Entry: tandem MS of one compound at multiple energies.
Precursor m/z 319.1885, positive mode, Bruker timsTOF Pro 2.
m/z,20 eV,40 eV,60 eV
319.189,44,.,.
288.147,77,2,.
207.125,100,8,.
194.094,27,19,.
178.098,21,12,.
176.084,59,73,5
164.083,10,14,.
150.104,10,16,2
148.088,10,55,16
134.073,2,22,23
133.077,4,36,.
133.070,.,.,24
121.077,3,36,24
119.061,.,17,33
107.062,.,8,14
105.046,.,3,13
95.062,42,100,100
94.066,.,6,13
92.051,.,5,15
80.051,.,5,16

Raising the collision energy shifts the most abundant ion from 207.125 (C10H15N4O+) to 95.062 (C5H7N2+).
- How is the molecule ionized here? [M+H]+
- Write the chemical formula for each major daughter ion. 288.147 C14H18N5O2+; 207.125 C10H15N4O+; 194.094 C9H12N3O2+; 178.098 C9H12N3O+; 176.084 C9H10N3O+; 164.083 C8H10N3O+; 150.104 C8H12N3+; 148.088 C8H10N3+
- What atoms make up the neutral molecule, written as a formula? C15H22N6O2
- Annotated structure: O=C1CC(NCc2noc(C(C)C)n2)C(c2ccnn2C)N1C
